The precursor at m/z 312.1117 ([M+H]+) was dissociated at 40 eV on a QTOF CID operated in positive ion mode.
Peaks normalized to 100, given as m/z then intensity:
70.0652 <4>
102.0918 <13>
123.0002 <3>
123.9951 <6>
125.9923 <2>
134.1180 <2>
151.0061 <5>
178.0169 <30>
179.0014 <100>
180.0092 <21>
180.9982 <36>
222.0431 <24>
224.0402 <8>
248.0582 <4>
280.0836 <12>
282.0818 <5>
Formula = C14H18ClN3O3
Smiles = COCCN(CCOC)C(=O)c1n[nH]c2ccc(Cl)cc12
Name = 5-chloro-N,N-bis(2-methoxyethyl)-1H-indazole-3-carboxamide
